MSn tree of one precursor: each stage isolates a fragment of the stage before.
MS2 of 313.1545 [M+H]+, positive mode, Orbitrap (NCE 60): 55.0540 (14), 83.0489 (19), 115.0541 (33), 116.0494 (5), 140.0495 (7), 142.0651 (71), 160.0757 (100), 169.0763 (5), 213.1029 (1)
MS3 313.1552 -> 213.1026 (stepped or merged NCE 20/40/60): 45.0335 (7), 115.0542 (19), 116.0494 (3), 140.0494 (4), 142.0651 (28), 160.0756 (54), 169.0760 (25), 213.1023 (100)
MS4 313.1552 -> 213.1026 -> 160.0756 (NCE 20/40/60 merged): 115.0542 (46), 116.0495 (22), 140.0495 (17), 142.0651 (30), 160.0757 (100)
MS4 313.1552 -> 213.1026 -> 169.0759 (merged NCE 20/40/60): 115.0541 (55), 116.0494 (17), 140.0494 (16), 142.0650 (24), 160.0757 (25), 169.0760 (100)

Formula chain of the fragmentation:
C18H21N2O3+ -(C5H8O2)-> C13H13N2O+ -(C3H3N)-> C10H10NO+
C18H21N2O3+ -(C5H8O2)-> C13H13N2O+ -(C2H4O)-> C11H9N2+
Q: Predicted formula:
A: C18H20N2O3
Q: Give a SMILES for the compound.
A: Cc1cc(C(=O)N2CCOCC23CCOC3)nc2ccccc12
